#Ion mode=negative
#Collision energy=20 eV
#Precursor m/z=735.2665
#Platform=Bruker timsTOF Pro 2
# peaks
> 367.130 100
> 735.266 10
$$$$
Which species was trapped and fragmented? [2M-H]-. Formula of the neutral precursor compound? C20H20N2O5. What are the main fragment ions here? 367.130 C20H19N2O5-.
